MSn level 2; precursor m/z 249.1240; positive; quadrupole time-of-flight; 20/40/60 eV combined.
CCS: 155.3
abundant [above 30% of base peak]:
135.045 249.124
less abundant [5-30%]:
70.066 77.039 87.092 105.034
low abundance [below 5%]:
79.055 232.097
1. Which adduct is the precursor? [M+H]+
2. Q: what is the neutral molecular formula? C13H16N2O3
3. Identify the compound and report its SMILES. O=C(Cc1ccc2c(c1)OCO2)N1CCC(N)C1
